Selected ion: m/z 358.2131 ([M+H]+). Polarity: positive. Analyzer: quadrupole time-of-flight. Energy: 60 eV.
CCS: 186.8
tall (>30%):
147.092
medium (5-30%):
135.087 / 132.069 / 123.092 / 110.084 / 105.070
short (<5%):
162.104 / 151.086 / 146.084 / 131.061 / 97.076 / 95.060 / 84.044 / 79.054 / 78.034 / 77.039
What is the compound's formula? C20H27N3O3
Inferred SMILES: COC1CC(c2nc(C)c(C)[nH]2)N(C(=O)COc2cc(C)ccc2C)C1
